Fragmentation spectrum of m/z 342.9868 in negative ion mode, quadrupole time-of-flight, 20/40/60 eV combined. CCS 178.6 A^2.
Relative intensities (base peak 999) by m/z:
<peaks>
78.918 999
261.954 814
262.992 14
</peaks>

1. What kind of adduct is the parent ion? [M-H]-
2. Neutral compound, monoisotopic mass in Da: 343.9943
3. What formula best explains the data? C11H13BrN4O2S
4. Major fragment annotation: 261.954 C8H9BrNO2S-, 78.918 Br-
5. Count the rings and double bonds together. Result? 7
6. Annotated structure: Cc1cccc(S(=O)(=O)N(C)Cc2nnc[nH]2)c1Br
7. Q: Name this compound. 2-bromo-N,3-dimethyl-N-[(4H-1,2,4-triazol-3-yl)methyl]benzene-1-sulfonamide
